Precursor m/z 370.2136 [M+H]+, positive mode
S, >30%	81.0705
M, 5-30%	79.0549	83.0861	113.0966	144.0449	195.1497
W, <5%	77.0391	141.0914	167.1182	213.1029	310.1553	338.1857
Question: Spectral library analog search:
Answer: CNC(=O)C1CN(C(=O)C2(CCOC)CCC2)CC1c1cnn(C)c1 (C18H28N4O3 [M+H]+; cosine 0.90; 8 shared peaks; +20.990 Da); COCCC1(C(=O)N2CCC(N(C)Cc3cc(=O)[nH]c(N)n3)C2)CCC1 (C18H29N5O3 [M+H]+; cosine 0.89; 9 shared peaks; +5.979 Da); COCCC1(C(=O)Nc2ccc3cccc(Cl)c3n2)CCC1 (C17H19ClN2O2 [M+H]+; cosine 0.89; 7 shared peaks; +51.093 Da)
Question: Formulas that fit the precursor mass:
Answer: C12H29FN7O3P (+2.6 ppm), C21H27N3O3 (+2.9 ppm), C19H29F2N3S (+3.5 ppm), C18H31ClF3NO (+4.6 ppm), C18H28F5NO (-7.5 ppm); 44 CHNOPSFCl formulas within 10 ppm
Question: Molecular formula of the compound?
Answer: C21H27N3O3
Question: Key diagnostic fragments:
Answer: 77.0391 = phenyl
Question: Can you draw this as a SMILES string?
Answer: COCCC1(C(=O)N2CCN(C(=O)c3cc4ccccc4[nH]3)CC2)CCC1
Question: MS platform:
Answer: Bruker timsTOF Pro 2
Question: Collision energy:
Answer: 40 eV
Question: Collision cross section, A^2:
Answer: 190.5
